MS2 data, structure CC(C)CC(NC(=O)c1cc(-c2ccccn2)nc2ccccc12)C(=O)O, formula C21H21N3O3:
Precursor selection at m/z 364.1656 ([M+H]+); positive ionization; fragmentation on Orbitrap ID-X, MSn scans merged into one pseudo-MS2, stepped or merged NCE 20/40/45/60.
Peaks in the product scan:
         m/z       height          Ion
======================================
     205.076         1000     C14H9N2+
     364.165          658  C21H22N3O3+
     233.071          217    C15H9N2O+
     206.084          158    C14H10N2+
      96.044          144      C5H6NO+
     318.160          110   C20H20N3O+
     250.097          104   C15H12N3O+
     178.065          103
     207.092           94    C14H11N2+
     251.081           89  C15H11N2O2+
     169.065           67
     320.176           62   C20H22N3O+
      78.034           58       C5H4N+
     129.045           54
     248.118           44    C16H14N3+
     290.165           40    C19H20N3+
